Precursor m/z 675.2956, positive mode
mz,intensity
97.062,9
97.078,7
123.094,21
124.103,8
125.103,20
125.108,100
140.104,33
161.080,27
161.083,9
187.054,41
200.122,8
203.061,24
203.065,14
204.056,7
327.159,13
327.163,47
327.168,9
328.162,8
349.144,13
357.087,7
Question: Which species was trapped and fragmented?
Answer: [2M+Na]+
Question: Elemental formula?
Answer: C13H22N6O2S
Question: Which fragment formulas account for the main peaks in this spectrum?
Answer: 187.054 C7H11N2O2S+; 161.080 C6H10N4Na+; 125.108 C7H13N2+; 97.078 C5H9N2+
Question: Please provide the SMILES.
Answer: CCn1nc(C)c(S(=O)(=O)Nc2nc(C(C)C)nn2C)c1C
Question: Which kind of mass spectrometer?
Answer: Bruker timsTOF Pro 2
Question: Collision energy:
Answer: 60 eV
Question: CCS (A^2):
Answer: 261.3
